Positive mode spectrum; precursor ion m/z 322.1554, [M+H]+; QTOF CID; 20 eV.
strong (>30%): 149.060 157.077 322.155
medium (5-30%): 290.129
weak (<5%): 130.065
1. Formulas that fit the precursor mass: C19H19N3O2 (+1.2 ppm), C13H24ClN3O4 (+8.1 ppm), C10H22F3N3O5 (-9.4 ppm); 33 CHNOPSFCl formulas within 10 ppm
2. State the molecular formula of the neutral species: C19H19N3O2
3. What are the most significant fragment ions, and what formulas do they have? 290.129 C18H16N3O+, 157.077 C10H9N2+, 149.060 C9H9O2+
4. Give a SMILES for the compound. COCc1cccc(C(=O)NCc2ccccc2-n2cccn2)c1
